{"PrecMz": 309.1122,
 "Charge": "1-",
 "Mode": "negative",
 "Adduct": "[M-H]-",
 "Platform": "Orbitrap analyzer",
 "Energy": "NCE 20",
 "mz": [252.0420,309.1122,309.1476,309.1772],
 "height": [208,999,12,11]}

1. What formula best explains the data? C19H18O4
2. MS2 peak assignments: 252.0420 C15H8O4-
3. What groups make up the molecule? phenol, benzene ring
4. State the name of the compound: 3-(4-butoxyphenyl)-7-hydroxychromen-2-one
5. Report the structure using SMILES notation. CCCCOc1ccc(-c2cc3ccc(O)cc3oc2=O)cc1
